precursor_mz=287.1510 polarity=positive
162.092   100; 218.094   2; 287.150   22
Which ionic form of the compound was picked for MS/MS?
[M+H-CH3OH]+
Uncharged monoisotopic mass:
318.1692
Which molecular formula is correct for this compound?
C16H22N4O3
Which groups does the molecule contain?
amide; methoxy; tertiary amine; pyrrolidine; furan; pyrazole
Deduced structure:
c1(COC)ccc(CN2CCC(n3ccc(NC(C)=O)n3)C2)o1
Exam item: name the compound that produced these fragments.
N-[1-(1-{[5-(methoxymethyl)furan-2-yl]methyl}pyrrolidin-3-yl)-1H-pyrazol-3-yl]acetamide
MS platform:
Bruker timsTOF Pro 2
Which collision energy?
20 eV
CCS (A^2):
161.5
